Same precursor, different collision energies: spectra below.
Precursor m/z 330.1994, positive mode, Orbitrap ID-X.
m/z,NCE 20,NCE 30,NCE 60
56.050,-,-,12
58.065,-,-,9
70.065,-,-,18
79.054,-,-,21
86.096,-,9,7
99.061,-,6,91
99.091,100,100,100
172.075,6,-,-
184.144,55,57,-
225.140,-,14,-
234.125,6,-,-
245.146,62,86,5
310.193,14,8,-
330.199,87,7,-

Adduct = [M+H]+
Formula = C16H25F2N3O2
Smiles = O=C(CN1CCN(C(=O)C2CCCC(F)(F)C2)CC1)NC1CC1
Name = N-cyclopropyl-2-[4-(3,3-difluorocyclohexanecarbonyl)piperazin-1-yl]acetamide
